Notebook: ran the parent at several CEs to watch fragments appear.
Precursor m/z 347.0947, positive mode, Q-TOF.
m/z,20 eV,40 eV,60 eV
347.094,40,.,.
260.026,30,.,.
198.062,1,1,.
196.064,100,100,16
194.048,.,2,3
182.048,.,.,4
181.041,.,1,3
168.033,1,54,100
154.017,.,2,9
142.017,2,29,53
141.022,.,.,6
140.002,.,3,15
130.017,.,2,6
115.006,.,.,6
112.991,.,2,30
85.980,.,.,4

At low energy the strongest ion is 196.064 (C9H11ClN3+), but at high energy 168.033 (C7H7ClN3+) outgrows it.
ADDUCT: [M+H]+
FRAGMENTS: 260.026 C9H11ClN3O2S+; 196.064 C9H11ClN3+; 168.033 C7H7ClN3+; 142.017 C5H5ClN3+; 140.002 C5H3ClN3+; 112.991 C4H2ClN2+
FORMULA: C13H19ClN4O3S
SMILES: C1CCN(c2ncc(Cl)cn2)CC1S(=O)(=O)N1CCOCC1
